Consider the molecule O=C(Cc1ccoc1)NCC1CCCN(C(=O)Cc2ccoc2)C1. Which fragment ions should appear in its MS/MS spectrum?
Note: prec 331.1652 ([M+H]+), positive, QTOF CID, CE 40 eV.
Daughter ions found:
# +++ (> 30 %)
81.034 [C5H5O+]	98.097 [C6H12N+]	109.029 [C6H5O2+]	115.124 [C6H15N2+]	223.145 [C12H19N2O2+]
# ++ (5–30 %)
81.070 [C6H9+]	84.081 [C5H10N+]	95.050 [C6H7O+]	96.081 [C6H10N+]	112.076 [C6H10NO+]	122.060 [C7H8NO+]	124.075 [C7H10NO+]	141.104 [C7H13N2O+]	205.135 [C12H17N2O+]	206.119 [C12H16NO2+]
Ion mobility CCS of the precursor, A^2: 178.7
